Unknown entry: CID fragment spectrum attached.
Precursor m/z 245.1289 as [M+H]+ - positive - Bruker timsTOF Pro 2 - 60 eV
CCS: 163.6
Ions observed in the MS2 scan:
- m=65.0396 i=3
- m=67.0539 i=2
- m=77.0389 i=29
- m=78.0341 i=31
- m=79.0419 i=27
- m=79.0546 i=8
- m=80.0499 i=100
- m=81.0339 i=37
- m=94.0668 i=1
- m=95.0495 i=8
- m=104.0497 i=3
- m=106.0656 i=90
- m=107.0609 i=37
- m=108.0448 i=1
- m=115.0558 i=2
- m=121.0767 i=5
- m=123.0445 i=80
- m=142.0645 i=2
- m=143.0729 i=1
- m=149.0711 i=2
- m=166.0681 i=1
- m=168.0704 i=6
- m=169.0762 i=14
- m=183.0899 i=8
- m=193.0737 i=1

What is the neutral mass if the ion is [M+H]+? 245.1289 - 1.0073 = 244.1216 Da.
Within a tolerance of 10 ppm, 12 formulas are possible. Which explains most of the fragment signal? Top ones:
C7H16N8S -1.0 ppm, 83%
C14H16N2O2 +1.8 ppm, 98%
C11H17FN2O3 -2.9 ppm, 95%
C9H17ClN6 +5.3 ppm, 83%
Result: C14H16N2O2 (+1.8 ppm, RDBE 8). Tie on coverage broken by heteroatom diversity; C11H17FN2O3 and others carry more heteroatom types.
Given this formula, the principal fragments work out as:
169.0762 C11H9N2+, loss of C3H8O2
123.0445 C7H7O2+, loss of C7H10N2
107.0609 C6H7N2+, loss of C8H10O2
106.0656 C7H8N+, loss of C7H9NO2
81.0339 C5H5O+, loss of C9H12N2O
80.0499 C5H6N+, loss of C9H11NO2
79.0419 C5H5N+, loss of C9H12NO2
78.0341 C5H4N+, loss of C9H13NO2
77.0389 C6H5+, loss of C8H12N2O2
The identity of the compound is c1ccncc1C(C)NC(=O)c1cc(C)oc1C, formula C14H16N2O2.
